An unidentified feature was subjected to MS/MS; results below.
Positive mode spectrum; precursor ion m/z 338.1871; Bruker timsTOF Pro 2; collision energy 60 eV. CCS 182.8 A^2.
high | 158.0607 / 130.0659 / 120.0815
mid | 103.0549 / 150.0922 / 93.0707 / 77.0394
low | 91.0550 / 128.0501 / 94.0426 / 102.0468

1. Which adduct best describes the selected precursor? [M+H]+
2. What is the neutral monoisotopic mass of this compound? 337.1790
3. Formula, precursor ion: C20H24N3O2+
4. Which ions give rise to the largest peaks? 158.0607 C10H8NO+, 150.0922 C9H12NO+, 130.0659 C9H8N+, 128.0501 C9H6N+, 120.0815 C8H10N+, 103.0549 C8H7+, 91.0550 C7H7+, 77.0394 C6H5+
5. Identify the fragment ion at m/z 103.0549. C8H7+
6. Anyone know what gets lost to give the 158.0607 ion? C10H16N2O
7. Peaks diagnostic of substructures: 130.0659 = indolylmethyl (quinolinium); 77.0394 = phenyl
8. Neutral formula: C20H23N3O2
9. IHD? 11
10. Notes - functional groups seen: amide; methoxy; benzene ring; pyridine; indole
11. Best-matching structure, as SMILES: COc1c(C)cnc(CN(C)C(=O)c2c(C)[nH]c3ccccc23)c1C
